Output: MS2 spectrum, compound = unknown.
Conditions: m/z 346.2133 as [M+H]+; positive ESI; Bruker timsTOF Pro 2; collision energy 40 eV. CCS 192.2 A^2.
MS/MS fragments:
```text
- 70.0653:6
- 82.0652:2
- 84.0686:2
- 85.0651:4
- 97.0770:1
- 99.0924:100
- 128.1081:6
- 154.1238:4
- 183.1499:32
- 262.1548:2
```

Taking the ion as [M+H]+, the neutral mass is 346.2133 - 1.0073 = 345.2060 Da.
Mass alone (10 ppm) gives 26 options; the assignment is C19H27N3O3, error +2.3 ppm, RDBE 8.
Candidate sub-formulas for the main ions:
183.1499 C10H19N2O+, loss of C9H9NO2
154.1238 C9H16NO+, loss of C10H12N2O2
128.1081 C7H14NO+, loss of C12H14N2O2
99.0924 C5H11N2+, loss of C14H17NO3
85.0651 C5H9O+, loss of C14H19N3O2
70.0653 C4H8N+, loss of C15H20N2O3
Putative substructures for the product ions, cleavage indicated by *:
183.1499 *CN1CCN(C(=O)CC(C)C)CC1
154.1238 *CCN(CC*)C(=O)CC(C)C
99.0924 *CN1CCN(*)CC1
85.0651 *C(=O)CC(C)C
Taken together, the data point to CC(C)CC(=O)N1CCN(CC(=O)N2CCOc3ccccc32)CC1 (C19H27N3O3).
